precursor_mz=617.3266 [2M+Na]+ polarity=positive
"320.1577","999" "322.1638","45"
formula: C14H23N3O4
instrument: Bruker timsTOF Pro 2
collision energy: 40 eV
ccs: 225.7
